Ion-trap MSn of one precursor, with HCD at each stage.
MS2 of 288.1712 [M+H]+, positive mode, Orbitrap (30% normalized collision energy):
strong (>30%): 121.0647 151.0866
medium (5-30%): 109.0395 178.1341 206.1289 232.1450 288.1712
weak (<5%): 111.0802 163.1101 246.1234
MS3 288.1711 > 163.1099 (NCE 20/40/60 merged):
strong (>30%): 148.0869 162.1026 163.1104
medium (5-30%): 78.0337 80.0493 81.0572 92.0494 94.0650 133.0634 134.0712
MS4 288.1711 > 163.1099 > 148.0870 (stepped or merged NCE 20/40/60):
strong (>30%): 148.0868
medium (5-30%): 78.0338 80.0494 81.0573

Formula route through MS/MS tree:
C16H22N3O2+ -(C7H9O2)-> C9H13N3+ -(CH3)-> C8H10N3+
formula	C16H21N3O2
smiles	COc1ccc(CNC(=O)c2cnn(C(C)C)c2C)cc1
